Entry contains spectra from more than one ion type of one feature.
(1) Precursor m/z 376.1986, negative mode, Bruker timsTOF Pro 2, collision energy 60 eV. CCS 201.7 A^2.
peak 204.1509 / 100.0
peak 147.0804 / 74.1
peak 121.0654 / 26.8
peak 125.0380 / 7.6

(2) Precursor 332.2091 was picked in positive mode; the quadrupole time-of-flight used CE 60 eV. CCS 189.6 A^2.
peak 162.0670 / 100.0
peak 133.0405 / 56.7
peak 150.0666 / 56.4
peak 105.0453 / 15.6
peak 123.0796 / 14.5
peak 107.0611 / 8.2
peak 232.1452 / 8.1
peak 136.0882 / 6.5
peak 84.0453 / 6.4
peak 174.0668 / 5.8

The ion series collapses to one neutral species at 331.2004 from 376.1986 as [M+HCOO]-; 331.2018 from 332.2091 as [M+H]+.
formula: C17H25N5O2
fragments: from the [M+HCOO]- precursor, 204.1509 C12H18N3-
smiles: N1CC(NC(=O)Nc2cnc(N3CCCCC3C)c(C)c2)CC1=O
